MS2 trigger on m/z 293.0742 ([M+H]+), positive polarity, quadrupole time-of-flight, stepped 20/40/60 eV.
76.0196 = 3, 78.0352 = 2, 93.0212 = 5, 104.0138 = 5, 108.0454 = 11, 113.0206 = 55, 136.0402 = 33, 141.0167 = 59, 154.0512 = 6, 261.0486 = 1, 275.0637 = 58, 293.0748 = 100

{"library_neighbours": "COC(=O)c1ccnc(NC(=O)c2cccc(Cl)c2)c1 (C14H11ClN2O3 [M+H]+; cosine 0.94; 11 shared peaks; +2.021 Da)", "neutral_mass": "292.0659", "formula": "C14H10F2N2O3", "fragments": "275.0637 C14H9F2N2O2+; 141.0167 C7H3F2O+; 113.0206 C6H3F2+; 93.0212 C5H3NO+", "rdbe": "10", "name": "methyl 2-(3,5-difluorobenzamido)pyridine-4-carboxylate", "smiles": "COC(=O)c1ccnc(NC(=O)c2cc(F)cc(F)c2)c1"}
